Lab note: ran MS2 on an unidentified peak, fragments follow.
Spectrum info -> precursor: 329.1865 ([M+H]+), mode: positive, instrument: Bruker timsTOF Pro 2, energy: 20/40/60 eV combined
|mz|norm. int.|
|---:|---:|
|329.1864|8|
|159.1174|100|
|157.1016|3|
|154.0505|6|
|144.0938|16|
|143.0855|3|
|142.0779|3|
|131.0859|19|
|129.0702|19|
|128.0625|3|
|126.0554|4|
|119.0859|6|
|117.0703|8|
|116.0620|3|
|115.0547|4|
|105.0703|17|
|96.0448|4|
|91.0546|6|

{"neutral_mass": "328.1787", "fragments": "159.1174 C12H15+, 131.0859 C10H11+, 129.0702 C10H9+", "formula": "C19H24N2O3", "rdbe": "9", "groups": "amide, benzene ring", "smiles": "Cc1ccc2c(c1)CN(C(=O)COCc1cc(C)on1)C(C)(C)C2"}
